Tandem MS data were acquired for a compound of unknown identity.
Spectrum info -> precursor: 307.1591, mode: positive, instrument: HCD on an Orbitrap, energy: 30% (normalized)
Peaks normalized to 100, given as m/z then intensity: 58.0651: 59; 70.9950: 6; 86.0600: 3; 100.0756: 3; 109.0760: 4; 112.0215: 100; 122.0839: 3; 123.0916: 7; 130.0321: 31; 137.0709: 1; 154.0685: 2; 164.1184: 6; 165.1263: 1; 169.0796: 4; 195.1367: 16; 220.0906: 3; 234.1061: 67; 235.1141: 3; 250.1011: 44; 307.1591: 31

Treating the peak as [M+H]+ leaves a neutral of 307.1591 - 1.0073 = 306.1518 Da.
13 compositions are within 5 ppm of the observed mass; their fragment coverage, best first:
C15H22N4OS +1.3 ppm, 100%
C12H23FN4O2S -2.5 ppm, 68%
C13H27N2O2PS -4.1 ppm, 61%
C14H27ClN2OS -4.7 ppm, 61%
C14H24ClFN2O2 +2.6 ppm, 54%
Best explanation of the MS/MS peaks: C15H22N4OS (+1.3 ppm, RDBE 7).
Fragment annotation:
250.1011 C12H16N3OS+, loss of C3H7N
234.1061 C12H16N3S+, loss of C3H7NO
195.1367 C10H17N3O+, loss of C5H6NS
164.1184 C9H14N3+, loss of C6H9NOS
123.0916 C7H11N2+, loss of C8H12N2OS
112.0215 C5H6NS+, loss of C10H17N3O
109.0760 C6H9N2+, loss of C9H14N2OS
86.0600 C4H8NO+, loss of C11H15N3S
58.0651 C3H8N+, loss of C12H15N3OS
Fragmentation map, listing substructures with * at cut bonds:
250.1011 *OCC(*)c1c(C)nn(Cc2csc(C)n2)c1C
234.1061 *CC(*)c1c(C)nn(Cc2csc(C)n2)c1C
195.1367 *n1nc(C)c(C2COCCN2C)c1C
112.0215 *Cc1csc(C)n1
Record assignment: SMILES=Cc1nc(Cn2nc(C)c(C3COCCN3C)c2C)cs1; formula=C15H22N4OS
Can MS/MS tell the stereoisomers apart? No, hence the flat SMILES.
